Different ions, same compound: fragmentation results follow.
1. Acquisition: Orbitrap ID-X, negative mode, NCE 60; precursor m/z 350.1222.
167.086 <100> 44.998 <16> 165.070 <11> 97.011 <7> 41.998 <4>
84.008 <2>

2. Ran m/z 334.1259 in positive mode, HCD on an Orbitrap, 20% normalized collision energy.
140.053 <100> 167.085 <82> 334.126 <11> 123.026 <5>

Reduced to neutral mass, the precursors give 351.1295 from 350.1222 as [M-H]-; 351.1292 from 334.1259 as [M+H-H2O]+.
{"formula": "C21H21NO2S", "fragments": "from the [M+H-H2O]+ precursor, 167.085 C13H11+, 140.053 C7H10NS+, 123.026 C7H7S+", "smiles": "Cc1ccsc1C(O)CNC(=O)C(c1ccccc1)c1ccccc1"}
